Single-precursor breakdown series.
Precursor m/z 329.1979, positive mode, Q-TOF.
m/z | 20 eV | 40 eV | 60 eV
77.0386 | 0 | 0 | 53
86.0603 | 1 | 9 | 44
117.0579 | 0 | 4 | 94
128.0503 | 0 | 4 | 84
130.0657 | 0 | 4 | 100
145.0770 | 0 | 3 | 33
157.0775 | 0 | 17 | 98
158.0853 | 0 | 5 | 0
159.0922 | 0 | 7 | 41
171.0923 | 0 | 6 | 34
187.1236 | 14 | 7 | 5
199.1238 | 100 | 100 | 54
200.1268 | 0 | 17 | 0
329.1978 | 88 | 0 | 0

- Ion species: [M+H]+
- Annotate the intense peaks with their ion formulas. 199.1238 C13H15N2+; 187.1236 C12H15N2+; 171.0923 C11H11N2+; 159.0922 C10H11N2+; 157.0775 C10H9N2+; 145.0770 C9H9N2+; 128.0503 C9H6N+; 86.0603 C4H8NO+
- Elemental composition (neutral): C18H24N4O2
- Compound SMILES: c1ccccc1-n1cc(CNC(=O)C2COCCN2)c(C(C)C)n1
